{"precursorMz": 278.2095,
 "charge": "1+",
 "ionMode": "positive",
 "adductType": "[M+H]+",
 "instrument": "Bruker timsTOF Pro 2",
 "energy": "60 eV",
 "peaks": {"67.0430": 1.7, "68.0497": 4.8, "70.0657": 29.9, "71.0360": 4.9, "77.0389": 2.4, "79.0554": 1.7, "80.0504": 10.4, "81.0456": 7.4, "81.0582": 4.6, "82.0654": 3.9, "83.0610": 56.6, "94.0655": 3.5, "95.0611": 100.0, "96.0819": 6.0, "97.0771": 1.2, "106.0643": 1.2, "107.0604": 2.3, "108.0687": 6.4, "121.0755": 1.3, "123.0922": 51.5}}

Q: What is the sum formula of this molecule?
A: C13H23N7
Q: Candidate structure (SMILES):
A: CCCCn1nnnc1CNC(C)Cn1cc(C)cn1
Q: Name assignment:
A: [(1-butyl-1H-1,2,3,4-tetrazol-5-yl)methyl][1-(4-methyl-1H-pyrazol-1-yl)propan-2-yl]amine
